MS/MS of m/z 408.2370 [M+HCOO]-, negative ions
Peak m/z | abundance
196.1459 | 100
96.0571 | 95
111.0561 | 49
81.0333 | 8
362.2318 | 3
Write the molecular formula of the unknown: C17H29N7O2
For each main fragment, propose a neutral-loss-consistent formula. 196.1459 C10H18N3O-; 111.0561 C5H7N2O-; 96.0571 C4H6N3-
Ring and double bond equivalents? 7
Candidate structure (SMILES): CCc1nncn1CCNC(=O)N1CCN(C(=O)N2CCCCC2)CC1
Instrument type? Bruker timsTOF Pro 2
Collision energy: 40 eV
CCS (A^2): 207.3
